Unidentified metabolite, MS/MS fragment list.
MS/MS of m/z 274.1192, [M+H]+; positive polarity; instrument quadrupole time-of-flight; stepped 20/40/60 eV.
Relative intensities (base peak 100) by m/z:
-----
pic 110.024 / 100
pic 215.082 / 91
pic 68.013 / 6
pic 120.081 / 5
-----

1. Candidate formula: C14H15N3O3
2. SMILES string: N(C(=O)c1ncoc1C)C(C(=O)NC)c1ccccc1
